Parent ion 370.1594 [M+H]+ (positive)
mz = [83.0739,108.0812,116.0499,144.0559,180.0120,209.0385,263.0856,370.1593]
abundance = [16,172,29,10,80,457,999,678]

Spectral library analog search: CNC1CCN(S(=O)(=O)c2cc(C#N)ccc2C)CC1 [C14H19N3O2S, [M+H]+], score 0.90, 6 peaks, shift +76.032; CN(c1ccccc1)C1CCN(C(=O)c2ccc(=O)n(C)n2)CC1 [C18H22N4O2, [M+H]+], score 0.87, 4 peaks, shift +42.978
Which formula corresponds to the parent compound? C20H23N3O2S
What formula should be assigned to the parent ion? C20H24N3O2S+
Give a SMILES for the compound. Cc1cccc(NC2CCN(S(=O)(=O)c3ccc(C#N)c(C)c3)CC2)c1
Which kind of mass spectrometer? Bruker timsTOF Pro 2
CE: 20 eV
Collision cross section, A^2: 194.2
